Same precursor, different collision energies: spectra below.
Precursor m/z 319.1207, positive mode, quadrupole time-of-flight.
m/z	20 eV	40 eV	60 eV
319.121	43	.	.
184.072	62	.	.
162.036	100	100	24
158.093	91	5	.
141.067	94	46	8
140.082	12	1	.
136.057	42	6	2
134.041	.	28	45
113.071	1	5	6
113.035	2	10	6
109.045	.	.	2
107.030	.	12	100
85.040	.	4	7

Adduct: [M+H]+
Fragments: 184.072 C7H10N3O3+; 162.036 C9H5FNO+; 158.093 C6H12N3O2+; 140.082 C6H10N3O+; 136.057 C8H7FN+; 134.041 C8H5FN+; 113.035 C4H5N2O2+
Formula: C15H15FN4O3
Smiles: O=C(NCCCN1C(=O)CNC1=O)c1cc2c(F)cccc2[nH]1
Name: N-[3-(2,5-dioxoimidazolidin-1-yl)propyl]-4-fluoro-1H-indole-2-carboxamide
